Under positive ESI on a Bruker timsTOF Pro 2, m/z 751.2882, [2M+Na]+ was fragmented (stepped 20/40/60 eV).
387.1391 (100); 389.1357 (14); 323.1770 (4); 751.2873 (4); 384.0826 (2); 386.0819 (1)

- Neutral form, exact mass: 364.1490
- Which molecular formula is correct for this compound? C15H28N2O4S2
